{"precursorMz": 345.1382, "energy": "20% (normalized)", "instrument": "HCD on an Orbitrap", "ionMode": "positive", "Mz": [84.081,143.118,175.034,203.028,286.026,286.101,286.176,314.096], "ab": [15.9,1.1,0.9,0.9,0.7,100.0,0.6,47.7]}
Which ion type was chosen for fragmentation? [M+H]+. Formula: C17H20N4O2S. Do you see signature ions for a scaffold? 84.081 = tetrahydropyridinium (piperidine type). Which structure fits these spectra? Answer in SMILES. CNC(=O)C1CCCCN1C(=O)Cc1csc(-c2cccnc2)n1.
